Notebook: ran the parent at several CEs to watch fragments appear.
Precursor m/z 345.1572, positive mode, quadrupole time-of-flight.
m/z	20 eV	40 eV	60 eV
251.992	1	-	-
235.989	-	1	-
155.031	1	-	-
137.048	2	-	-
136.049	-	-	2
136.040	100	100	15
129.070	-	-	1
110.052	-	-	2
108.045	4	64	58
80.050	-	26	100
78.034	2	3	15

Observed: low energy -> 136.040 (C7H6NO2+) base peak; high energy -> 80.050 (C5H6N+) base peak.
Q: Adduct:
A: [M+H]+
Q: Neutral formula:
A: C17H20N4O4
Q: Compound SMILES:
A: CC1CN(C(=O)Cn2ccccc2=O)CC(c2nc(C3CC3)no2)O1
